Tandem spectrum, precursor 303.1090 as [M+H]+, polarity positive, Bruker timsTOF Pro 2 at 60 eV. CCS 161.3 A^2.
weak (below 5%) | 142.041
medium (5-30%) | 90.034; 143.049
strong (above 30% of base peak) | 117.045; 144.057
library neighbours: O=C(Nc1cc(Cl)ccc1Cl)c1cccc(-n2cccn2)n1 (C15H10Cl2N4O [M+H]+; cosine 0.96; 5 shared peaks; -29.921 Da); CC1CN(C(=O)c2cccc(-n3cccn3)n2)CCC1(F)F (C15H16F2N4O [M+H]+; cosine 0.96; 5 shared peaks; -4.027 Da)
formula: C14H14N4O4
smiles: O=C(O)C1CN(C(=O)c2cccc(-n3cccn3)n2)CCO1
